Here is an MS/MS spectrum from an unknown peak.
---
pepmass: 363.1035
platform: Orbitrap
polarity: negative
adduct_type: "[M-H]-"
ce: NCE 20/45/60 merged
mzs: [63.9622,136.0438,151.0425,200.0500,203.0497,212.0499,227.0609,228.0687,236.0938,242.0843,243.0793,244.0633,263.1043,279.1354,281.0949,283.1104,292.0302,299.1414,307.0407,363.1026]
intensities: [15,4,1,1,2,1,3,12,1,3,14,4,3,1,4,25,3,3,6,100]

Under [M-H]-, neutral M equals 363.1035 + 1.0073 = 364.1108 Da.
Elemental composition C15H17FN6O2S (-2.7 ppm, RDBE 10), picked from 60 formulas within 5 ppm.
Going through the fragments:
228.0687 C11H7FN5-, loss of C4H9NO2S
136.0438 C4H10NO2S-, loss of C11H6FN5
63.9622 O2S-, loss of C15H16FN6
Answer: C15H17FN6O2S, CC(C)(C)NS(=O)(=O)c1cncc(-c2cc(F)c3nc(N)nn3c2)c1
What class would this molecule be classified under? Bipyridines and oligopyridines
